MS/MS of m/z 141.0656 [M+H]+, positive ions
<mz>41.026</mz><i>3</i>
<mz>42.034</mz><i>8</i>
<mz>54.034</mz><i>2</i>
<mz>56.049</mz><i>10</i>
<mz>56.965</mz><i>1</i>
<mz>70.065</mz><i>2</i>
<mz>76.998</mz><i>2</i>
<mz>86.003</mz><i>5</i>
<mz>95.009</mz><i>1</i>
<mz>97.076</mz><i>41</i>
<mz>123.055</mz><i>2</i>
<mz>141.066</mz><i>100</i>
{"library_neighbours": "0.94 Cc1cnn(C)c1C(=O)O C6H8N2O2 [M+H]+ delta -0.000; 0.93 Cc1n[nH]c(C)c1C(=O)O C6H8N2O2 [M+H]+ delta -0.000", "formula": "C6H8N2O2", "fragments": "97.076 C5H9N2+", "rdbe": "4", "smiles": "Cc1cc(C(=O)O)n(C)n1", "instrument": "Orbitrap ID-X, MSn scans merged into one pseudo-MS2", "collision_energy": "stepped or merged NCE 15/20/30/40/60"}
